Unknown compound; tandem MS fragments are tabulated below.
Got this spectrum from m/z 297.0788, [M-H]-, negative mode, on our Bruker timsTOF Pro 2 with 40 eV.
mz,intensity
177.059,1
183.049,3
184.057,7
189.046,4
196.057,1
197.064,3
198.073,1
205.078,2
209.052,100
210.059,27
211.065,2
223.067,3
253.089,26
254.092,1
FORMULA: C15H11FN4O2
SMILES: Cn1nncc1C=Cc1cc(C(=O)O)c2ccc(F)cc2n1
